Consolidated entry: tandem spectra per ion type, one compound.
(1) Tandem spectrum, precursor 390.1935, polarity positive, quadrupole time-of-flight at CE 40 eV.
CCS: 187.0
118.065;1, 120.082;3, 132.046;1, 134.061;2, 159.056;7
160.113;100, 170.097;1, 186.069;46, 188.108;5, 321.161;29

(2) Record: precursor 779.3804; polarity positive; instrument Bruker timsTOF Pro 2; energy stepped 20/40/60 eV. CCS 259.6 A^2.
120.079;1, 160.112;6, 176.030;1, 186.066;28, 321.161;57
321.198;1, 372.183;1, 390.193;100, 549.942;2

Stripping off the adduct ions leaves 389.1862 from 390.1935 as [M+H]+, 389.1866 from 779.3804 as [2M+H]+.
1. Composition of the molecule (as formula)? C22H23N5O2
2. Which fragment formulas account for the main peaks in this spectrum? from the [2M+H]+ precursor, 390.193 C22H24N5O2+; 321.161 C20H21N2O2+; 186.066 C10H8N3O+; 160.112 C11H14N+
3. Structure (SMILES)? Cc1ccc(N2CCCC(NC(=O)c3ccccc3Cn3cncn3)C2=O)cc1
